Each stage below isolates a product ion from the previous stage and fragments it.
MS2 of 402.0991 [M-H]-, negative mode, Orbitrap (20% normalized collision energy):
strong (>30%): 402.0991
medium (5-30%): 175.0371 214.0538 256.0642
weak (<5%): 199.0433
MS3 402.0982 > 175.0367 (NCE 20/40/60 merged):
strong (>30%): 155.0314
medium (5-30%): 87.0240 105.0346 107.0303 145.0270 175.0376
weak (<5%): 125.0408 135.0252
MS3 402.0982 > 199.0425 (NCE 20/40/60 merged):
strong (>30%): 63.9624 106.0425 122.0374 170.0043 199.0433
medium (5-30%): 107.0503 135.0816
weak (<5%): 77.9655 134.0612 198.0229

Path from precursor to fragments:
C18H19F3NO4S- -(C9H8F3NO)-> C9H11O3S-
{"formula": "C18H20F3NO4S", "smiles": "CCOc1ccc(S(=O)(=O)NCC(O)c2ccc(C(F)(F)F)cc2)cc1C"}
